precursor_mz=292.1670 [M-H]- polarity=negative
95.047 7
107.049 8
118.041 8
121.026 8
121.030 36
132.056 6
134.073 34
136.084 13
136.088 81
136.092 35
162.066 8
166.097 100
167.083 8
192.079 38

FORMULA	C15H23N3O3
FRAGMENTS	192.079 C9H10N3O2-, 136.088 C7H10N3-, 134.073 C7H8N3-
RDBE	6
SMILES	CC1CC(C)C(C(=O)Nc2cc(C3CCCOC3)[nH]n2)O1
INSTRUMENT	Bruker timsTOF Pro 2
COLLISION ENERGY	60 eV
CCS	177.1
